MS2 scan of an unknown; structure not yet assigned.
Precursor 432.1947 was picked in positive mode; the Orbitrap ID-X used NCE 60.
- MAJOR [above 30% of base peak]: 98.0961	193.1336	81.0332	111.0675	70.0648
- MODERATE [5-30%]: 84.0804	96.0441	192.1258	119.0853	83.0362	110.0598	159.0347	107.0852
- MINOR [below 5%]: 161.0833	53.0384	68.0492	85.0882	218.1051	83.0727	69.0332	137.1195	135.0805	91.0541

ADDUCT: [M+H]+
NEUTRAL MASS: 431.1879
PRECURSOR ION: C22H30N3O4S+
DIAGNOSTIC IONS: 84.0804 = tetrahydropyridinium (piperidine type)
FORMULA: C22H29N3O4S
NAME: lafutidine
SMILES: O=C(C[S+]([O-])Cc1ccco1)NCC=CCOc1cc(CN2CCCCC2)ccn1
